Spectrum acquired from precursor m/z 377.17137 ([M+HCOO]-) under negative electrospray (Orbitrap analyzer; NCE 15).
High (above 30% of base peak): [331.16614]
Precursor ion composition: C19H25N2O6-. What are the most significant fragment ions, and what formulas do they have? 331.16614 C18H23N2O4-. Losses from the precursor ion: CH2O2 (formic acid from the adduct) to 331.16614. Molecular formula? C18H24N2O4. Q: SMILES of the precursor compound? COC(=O)c1ccc(NC(=O)CNC(=O)C2CCCCC2)c(C)c1. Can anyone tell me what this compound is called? Methyl 4-(2-(cyclohexanecarboxamido)acetamido)-3-methylbenzoate.
